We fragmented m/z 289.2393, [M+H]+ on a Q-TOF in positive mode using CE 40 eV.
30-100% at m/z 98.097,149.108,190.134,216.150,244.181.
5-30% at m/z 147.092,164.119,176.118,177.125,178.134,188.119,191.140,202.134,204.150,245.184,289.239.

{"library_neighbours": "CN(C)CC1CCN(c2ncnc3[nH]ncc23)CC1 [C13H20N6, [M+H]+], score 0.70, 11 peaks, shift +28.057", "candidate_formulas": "C14H29FN4O (-1.8 ppm), C17H28N4 (+2.2 ppm), C16H33ClN2 (-4.2 ppm), C16H32O4 (+6.8 ppm), C14H32N4S (-9.5 ppm)", "formula": "C17H28N4", "smiles": "C1CCN(c2nc(C)nc3c2CCCC3)CCC1N(C)C"}
